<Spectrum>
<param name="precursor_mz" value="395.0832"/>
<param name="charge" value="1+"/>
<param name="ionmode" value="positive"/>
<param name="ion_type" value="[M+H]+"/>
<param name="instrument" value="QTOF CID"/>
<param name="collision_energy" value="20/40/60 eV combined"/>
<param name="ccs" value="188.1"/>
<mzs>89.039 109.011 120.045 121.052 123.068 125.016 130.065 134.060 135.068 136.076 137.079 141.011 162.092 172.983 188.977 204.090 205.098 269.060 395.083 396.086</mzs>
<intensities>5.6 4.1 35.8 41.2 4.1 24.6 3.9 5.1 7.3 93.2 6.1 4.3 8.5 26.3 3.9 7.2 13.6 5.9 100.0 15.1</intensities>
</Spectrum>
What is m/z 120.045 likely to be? C7H6NO+
Marker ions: 125.016 = chlorobenzyl
Molecular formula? C18H19ClN2O4S
Sum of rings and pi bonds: 10
Give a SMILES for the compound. COc1ccccc1N1CCC(NS(=O)(=O)c2ccc(C)cc2Cl)C1=O
